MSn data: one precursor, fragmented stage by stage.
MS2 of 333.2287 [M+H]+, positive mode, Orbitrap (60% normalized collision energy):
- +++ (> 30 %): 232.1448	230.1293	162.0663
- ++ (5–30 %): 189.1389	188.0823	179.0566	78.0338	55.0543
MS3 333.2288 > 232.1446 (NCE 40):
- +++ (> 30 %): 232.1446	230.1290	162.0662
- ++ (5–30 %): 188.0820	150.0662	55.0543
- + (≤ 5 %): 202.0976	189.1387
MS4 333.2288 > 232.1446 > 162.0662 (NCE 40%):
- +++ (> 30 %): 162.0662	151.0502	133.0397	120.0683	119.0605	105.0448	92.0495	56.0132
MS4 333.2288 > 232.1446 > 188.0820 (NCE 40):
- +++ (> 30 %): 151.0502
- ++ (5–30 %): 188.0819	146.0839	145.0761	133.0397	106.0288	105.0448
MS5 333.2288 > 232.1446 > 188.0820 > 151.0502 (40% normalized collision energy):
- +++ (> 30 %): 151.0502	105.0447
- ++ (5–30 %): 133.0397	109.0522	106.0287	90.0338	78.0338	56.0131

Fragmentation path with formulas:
C18H29N4O2+ -(C5H11NO)-> C13H18N3O+ -(C5H10)-> C8H8N3O+
C18H29N4O2+ -(C5H11NO)-> C13H18N3O+ -(C3H8)-> C10H10N3O+
Q: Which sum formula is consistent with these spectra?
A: C18H28N4O2
Q: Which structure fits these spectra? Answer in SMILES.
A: CC1CCN(c2ccc(CNC(=O)N3CCC(O)CC3)cn2)CC1
